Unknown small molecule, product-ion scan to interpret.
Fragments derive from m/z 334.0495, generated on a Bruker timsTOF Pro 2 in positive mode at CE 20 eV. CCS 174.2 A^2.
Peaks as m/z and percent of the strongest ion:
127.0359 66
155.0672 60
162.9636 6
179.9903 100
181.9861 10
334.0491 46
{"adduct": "[M+H]+", "precursor_ion": "C12H14F2N3O2S2+", "formula": "C12H13F2N3O2S2", "groups": "sulfonamide, benzene ring, thiazole, aryl fluoride", "name": "2-{[1-(2,5-difluorophenyl)propyl]amino}-1,3-thiazole-5-sulfonamide", "smiles": "s1c(S(N)(=O)=O)cnc1NC(CC)c1cc(F)ccc1F"}
